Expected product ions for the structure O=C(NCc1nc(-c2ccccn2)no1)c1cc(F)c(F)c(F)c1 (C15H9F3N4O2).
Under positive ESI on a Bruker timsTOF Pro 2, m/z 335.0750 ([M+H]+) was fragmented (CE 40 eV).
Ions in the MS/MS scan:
159.0058  1.00 C7H2F3O+, 131.0107  0.12 C6H2F3+, 120.0560  0.12 C6H6N3+, 105.0451  0.06, 78.0341  0.06 C5H4N+
